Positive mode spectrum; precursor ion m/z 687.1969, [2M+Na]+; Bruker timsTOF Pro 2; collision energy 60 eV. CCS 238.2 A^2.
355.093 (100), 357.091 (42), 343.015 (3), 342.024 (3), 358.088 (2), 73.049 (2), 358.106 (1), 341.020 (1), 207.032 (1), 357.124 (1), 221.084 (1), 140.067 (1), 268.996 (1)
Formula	C16H17ClN4O2
Groups	amide, benzene ring, morpholine, aryl chloride
Smiles	CNC(=O)C1CN(c2ccc(-c3ccccc3Cl)nn2)CCO1
